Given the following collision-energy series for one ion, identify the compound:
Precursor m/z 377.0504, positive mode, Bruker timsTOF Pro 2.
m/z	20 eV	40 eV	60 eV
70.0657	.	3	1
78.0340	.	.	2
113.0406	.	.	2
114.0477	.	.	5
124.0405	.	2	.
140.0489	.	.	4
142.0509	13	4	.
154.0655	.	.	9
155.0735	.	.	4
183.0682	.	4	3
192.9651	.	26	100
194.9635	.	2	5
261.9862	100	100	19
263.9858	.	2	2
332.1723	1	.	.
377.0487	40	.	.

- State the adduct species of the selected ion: [M+H]+
- Assigned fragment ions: 261.9862 C12H9BrNO+; 142.0509 C6H8NO3+
- Elemental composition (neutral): C17H17BrN2O3
- Best-matching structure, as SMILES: Cn1c(C(=O)N2CCC(C(=O)O)C2)ccc1-c1ccc(Br)cc1
- Identify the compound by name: 1-[5-(4-bromophenyl)-1-methyl-1H-pyrrole-2-carbonyl]pyrrolidine-3-carboxylic acid
